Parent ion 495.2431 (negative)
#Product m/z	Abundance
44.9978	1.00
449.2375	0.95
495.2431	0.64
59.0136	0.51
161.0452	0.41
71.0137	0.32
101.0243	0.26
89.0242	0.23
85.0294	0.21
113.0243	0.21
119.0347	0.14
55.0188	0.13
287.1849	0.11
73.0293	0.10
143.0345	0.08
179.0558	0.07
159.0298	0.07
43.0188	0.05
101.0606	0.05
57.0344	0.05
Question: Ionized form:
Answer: [M+HCOO]-
Question: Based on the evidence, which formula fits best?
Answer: C21H38O10
Question: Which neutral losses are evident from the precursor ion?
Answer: CH2O2 (formic acid from the adduct) to 449.2375
Question: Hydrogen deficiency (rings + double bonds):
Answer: 3
Question: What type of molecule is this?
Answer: Lipids and lipid-like molecules > Prenol lipids > Terpene glycosides
Question: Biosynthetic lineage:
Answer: Terpenoids; Sesquiterpenoids
Question: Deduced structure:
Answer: CC(C)(OC1OC(CO)C(O)C(O)C1O)C1CCC(O)(CO)C2CC(O)C(C)(O)C2C1
Question: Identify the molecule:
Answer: Atractyloside B
Question: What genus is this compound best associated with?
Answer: Atractylodes
Question: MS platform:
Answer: Orbitrap ID-X, MSn scans merged into one pseudo-MS2
Question: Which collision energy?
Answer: NCE 20/30/40/60 merged
